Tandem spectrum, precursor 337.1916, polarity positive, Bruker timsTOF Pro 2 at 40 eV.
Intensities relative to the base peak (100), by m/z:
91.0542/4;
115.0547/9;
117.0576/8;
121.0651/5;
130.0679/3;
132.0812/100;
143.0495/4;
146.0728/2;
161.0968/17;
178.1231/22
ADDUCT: [M+H]+
FORMULA: C21H24N2O2
SMILES: COc1ccccc1C1CCN(C(=O)C2(N)Cc3ccccc3C2)C1
